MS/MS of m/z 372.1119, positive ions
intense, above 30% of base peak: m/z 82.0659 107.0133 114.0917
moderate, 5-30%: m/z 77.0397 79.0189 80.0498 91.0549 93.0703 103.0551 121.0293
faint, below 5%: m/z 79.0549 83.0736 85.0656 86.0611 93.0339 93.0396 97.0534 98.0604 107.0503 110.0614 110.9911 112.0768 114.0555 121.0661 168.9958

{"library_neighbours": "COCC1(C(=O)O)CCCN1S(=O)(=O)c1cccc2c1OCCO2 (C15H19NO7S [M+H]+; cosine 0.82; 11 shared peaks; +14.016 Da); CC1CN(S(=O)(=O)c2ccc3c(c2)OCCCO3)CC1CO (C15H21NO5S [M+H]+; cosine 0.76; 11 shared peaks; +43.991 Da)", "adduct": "[M+H]+", "neutral_mass": "371.1039", "formula": "C16H21NO7S", "precursor_ion": "C16H22NO7S+", "fragments": "114.0917 C6H12NO+, 107.0133 C6H3O2+, 82.0659 C5H8N+", "name": "1-(3,4-dihydro-2H-1,5-benzodioxepine-6-sulfonyl)-2-(methoxymethyl)pyrrolidine-2-carboxylic acid", "smiles": "COCC1(C(=O)O)CCCN1S(=O)(=O)c1cccc2c1OCCCO2", "instrument": "Bruker timsTOF Pro 2", "collision_energy": "60 eV", "ccs": "170.7"}
